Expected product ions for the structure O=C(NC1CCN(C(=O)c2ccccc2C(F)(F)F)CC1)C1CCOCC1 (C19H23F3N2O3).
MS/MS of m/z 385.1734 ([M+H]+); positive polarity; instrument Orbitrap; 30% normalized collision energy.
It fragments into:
273.1212:100,173.0209:58,
85.0646:44,256.0944:36,
67.0541:10,236.0884:8,
196.1332:7,84.0806:6,
57.0698:5,385.1732:4,
365.1669:4,113.0596:3
